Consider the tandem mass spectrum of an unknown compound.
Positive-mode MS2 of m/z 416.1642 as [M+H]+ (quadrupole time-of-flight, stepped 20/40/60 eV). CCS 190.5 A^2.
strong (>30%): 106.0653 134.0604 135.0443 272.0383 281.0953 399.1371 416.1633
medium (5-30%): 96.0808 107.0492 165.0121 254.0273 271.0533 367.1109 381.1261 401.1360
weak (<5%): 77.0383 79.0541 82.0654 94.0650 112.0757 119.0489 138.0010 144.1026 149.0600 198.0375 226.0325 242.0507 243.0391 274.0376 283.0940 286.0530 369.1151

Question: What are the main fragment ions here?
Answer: 399.1371 C21H23N2O4S+, 367.1109 C20H19N2O3S+, 281.0953 C13H17N2O3S+, 271.0533 C14H11N2O2S+, 254.0273 C14H8NO2S+, 135.0443 C8H7O2+, 134.0604 C8H8NO+, 106.0653 C7H8N+
Question: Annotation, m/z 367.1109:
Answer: C20H19N2O3S+
Question: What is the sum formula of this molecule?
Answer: C21H25N3O4S
Question: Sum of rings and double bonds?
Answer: 11
Question: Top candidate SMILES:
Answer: COCC1(CO)CCN(C(=O)c2cccnc2SCc2ccc(C(N)=O)cc2)C1
